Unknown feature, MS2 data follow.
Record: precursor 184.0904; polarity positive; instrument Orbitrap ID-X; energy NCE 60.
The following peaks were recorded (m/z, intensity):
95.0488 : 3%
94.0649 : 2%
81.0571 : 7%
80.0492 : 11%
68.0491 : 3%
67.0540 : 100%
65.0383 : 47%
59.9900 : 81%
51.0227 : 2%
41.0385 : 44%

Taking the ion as [M+H]+, the neutral mass is 184.0904 - 1.0073 = 183.0831 Da.
Accurate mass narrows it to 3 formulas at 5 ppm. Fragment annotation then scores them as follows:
C8H13N3S +0.6 ppm, 99%
C7H15ClFNO +2.8 ppm, 0%
C6H15FNO2P +3.7 ppm, 15%
Discriminating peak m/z 59.9900: C8H13N3S explains as CH2NS+; C6H15FNO2P has no candidate.
Result: C8H13N3S explains the most MS/MS signal at +0.6 ppm, RDBE 4.
Fragment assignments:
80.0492 C5H6N+, loss of C3H8N2S
67.0540 C5H7+, loss of C3H7N3S
65.0383 C5H5+, loss of C3H9N3S
59.9900 CH2NS+, loss of C7H12N2
41.0385 C3H5+, loss of C5H9N3S
Cleaved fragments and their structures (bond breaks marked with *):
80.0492 *N(*)C(C)(C)C#C
67.0540 *C(C)(C)C#C
65.0383 *C(C)(C)C#C
The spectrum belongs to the C8H13N3S compound C#CC(C)(C)N1CNC(=S)NC1.
